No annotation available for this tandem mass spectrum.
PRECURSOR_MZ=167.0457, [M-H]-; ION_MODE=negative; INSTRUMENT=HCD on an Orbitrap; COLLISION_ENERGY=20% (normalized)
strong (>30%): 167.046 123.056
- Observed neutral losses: CO2 (carbon dioxide) to 123.056
- Chemical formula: C7H8N2O3
- Which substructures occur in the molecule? carboxylic acid
- Predicted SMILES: Cc1nc(C(=O)O)c(=O)[nH]c1C
